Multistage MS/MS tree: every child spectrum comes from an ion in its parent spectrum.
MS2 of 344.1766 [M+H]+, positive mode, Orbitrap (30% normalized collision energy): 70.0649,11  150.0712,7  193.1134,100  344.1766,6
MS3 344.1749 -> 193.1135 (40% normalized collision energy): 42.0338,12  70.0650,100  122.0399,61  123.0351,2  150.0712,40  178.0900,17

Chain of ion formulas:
C19H23FN3O2+ -(C8H9NO2)-> C11H14FN2+
{"formula": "C19H22FN3O2", "smiles": "Cc1ccc(O)c(NC(=O)CN2CCN(c3ccc(F)cc3)CC2)c1"}
